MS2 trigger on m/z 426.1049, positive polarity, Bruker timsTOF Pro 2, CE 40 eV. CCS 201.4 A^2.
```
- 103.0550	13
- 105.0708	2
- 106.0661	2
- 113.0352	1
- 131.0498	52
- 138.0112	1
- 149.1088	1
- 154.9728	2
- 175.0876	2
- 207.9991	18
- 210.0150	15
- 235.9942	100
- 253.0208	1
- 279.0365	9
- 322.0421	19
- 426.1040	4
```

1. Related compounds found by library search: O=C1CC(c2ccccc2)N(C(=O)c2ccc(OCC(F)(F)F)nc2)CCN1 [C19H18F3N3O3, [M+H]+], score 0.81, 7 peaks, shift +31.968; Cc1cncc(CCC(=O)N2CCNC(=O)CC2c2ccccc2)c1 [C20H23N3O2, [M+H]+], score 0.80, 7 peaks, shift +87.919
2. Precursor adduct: [M+H]+
3. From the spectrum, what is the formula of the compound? C22H20ClN3O2S
4. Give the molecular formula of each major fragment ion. 235.9942 C11H7ClNOS+, 207.9991 C10H7ClNS+, 131.0498 C9H7O+
5. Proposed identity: 1-[2-(3-chlorophenyl)-4-methyl-1,3-thiazole-5-carbonyl]-7-phenyl-1,4-diazepan-5-one
6. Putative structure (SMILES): Cc1nc(-c2cccc(Cl)c2)sc1C(=O)N1CCNC(=O)CC1c1ccccc1
